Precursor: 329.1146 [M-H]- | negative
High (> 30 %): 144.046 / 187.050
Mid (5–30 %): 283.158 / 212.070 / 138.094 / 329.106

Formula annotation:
C17H18N2O5
Which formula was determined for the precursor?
C17H17N2O5-
Fragmentation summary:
212.070 C13H10NO2-; 187.050 C10H7N2O2-; 144.046 C9H6NO-
Which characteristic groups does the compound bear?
carboxylic acid; amide; benzene ring
Output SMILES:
O=C(O)CC1(NC(=O)c2coc(-c3ccccc3)n2)CCOCC1
Which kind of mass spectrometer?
Bruker timsTOF Pro 2
Energy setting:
40 eV
Collision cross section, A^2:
185.4
